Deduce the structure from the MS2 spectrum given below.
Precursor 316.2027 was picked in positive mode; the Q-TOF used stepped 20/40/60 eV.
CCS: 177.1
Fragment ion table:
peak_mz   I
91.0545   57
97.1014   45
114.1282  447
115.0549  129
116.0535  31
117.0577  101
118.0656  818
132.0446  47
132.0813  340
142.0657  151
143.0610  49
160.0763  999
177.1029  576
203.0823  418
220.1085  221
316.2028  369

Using [M+H]+, the arithmetic 316.2027 - 1.0073 gives 315.1954 Da for M.
Within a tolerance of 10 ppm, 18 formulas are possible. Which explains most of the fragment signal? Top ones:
C9H27FN7O2P +2.0 ppm, 67%
C18H25N3O2 +2.4 ppm, 99%
C8H23F2N9O2 +3.6 ppm, 69%
Selected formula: C18H25N3O2 (error +2.4 ppm, RDBE 8).
Consistent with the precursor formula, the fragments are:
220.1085 C11H14N3O2+, loss of C7H12
203.0823 C11H11N2O2+, loss of C7H15N
177.1029 C10H13N2O+, loss of C8H13NO
160.0763 C10H10NO+, loss of C8H16N2O
142.0657 C10H8N+, loss of C8H18N2O2
132.0813 C9H10N+, loss of C9H16N2O2
118.0656 C8H8N+, loss of C10H18N2O2
115.0549 C9H7+, loss of C9H19N3O2
114.1282 C7H16N+, loss of C11H10N2O2
Pieces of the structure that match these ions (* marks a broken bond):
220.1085 *NC(=O)NCC1CC(=O)Nc2ccccc21
203.0823 *C(=O)NCC1CC(=O)Nc2ccccc21
177.1029 *NCC1CC(=O)Nc2ccccc21
160.0763 *CC1CC(=O)Nc2ccccc21
Correct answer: CCCC1(CNC(=O)NCC2CC(=O)Nc3ccccc32)CC1 with formula C18H25N3O2
